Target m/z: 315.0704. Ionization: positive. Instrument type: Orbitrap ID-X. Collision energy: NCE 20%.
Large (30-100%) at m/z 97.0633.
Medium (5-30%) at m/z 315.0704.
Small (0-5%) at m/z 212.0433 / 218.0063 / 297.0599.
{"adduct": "[M+H]+", "formula": "C12H9F3N4O3", "precursor_ion": "C12H10F3N4O3+", "fragments": "218.0063 C8H3F3NO3+, 97.0633 C4H7N3+", "smiles": "N(C(=O)c1ccc(C(F)(F)F)cc1[N+](=O)[O-])c1ccn(C)n1"}
